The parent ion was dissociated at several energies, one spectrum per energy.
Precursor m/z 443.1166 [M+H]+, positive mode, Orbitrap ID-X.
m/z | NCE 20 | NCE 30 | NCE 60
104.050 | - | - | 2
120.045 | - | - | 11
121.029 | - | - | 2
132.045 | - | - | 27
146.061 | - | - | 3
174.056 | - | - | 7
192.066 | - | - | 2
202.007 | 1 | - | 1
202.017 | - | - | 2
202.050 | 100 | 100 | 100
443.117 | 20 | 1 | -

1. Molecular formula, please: C24H18N4O3S
2. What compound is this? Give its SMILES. O=C(c1ccc(N2C(=O)CCC2=O)cc1)N(Cc1ccccn1)c1nc2ccccc2s1
